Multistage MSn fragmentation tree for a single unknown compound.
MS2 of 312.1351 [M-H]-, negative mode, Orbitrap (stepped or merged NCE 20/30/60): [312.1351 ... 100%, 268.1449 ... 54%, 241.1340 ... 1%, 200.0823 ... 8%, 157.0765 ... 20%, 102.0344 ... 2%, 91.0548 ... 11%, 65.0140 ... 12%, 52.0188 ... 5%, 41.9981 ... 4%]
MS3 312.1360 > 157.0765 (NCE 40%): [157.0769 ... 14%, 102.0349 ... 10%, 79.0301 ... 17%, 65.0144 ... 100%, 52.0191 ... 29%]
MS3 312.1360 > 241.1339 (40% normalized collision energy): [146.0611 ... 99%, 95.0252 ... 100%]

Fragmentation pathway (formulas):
C17H18N3O3- -(C7H9NO3)-> C10H9N2-
C17H18N3O3- -(C2HNO2)-> C15H17N2O-
So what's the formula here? C17H19N3O3. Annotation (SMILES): O=C(O)C1CCCN(C(=O)c2cnn(Cc3ccccc3)c2)C1.
